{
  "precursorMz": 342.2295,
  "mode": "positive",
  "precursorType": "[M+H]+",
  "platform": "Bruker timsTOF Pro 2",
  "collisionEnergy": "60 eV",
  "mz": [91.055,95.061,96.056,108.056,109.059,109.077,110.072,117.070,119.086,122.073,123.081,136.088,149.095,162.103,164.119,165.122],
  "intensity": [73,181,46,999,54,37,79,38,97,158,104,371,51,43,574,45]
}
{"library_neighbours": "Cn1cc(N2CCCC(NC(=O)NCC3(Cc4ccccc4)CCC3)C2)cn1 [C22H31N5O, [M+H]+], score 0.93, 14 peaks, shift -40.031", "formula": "C19H27N5O", "precursor_ion": "C19H28N5O+", "diagnostic_ions": "91.055 = benzyl/tropylium", "smiles": "Cc1cccc(CCNC(=O)NC2CCCN(c3cnn(C)c3)C2)c1", "name": "1-[1-(1-methyl-1H-pyrazol-4-yl)piperidin-3-yl]-3-[2-(3-methylphenyl)ethyl]urea"}
